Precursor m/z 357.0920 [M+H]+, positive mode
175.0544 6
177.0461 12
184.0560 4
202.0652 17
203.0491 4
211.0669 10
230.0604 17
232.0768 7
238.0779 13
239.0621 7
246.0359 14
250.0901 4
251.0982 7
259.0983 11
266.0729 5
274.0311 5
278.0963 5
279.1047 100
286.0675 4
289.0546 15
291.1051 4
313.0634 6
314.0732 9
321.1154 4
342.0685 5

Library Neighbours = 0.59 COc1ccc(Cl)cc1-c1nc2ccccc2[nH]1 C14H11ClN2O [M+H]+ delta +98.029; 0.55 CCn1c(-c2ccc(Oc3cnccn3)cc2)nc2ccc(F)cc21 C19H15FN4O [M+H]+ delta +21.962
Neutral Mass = 356.0840
Formula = C18H14ClFN4O
Precursor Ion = C18H15ClFN4O+
Fragments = 342.0685 C17H12ClFN4O+; 321.1154 C18H14FN4O+; 291.1051 C17H12FN4+; 289.0546 C15H11ClFN2O+; 279.1047 C16H12FN4+
Neutral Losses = CH3 (a methyl radical) to 342.0685; ClH (hydrogen chloride) to 321.1154
Groups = methoxy, benzene ring, aryl fluoride, aryl chloride
Smiles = COc1cc2c(cc1F)C(c1ccccc1Cl)=NC1=C(C)NNC1=N2
Instrument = Orbitrap ID-X
Collision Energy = 60% (normalized)
